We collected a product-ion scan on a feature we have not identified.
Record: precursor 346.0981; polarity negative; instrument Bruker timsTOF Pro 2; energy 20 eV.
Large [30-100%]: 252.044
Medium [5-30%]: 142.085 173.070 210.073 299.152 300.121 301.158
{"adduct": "[M-H]-", "formula": "C15H17N5O3S", "smiles": "COc1ccccc1-n1cc(S(=O)(=O)NC(C)c2ncc[nH]2)cn1"}
